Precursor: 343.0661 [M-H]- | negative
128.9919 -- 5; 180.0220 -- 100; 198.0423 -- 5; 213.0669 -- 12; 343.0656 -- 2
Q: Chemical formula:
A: C18H14ClFN2O2
Q: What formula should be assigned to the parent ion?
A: C18H13ClFN2O2-
Q: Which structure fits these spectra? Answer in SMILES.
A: C#Cc1cccc(NC(=O)CN(C)C(=O)c2ccc(Cl)cc2F)c1
Q: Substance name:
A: 2-[1-(4-chloro-2-fluorophenyl)-N-methylformamido]-N-(3-ethynylphenyl)acetamide
Q: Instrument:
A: Bruker timsTOF Pro 2
Q: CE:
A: 20 eV
Q: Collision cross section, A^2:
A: 182.5
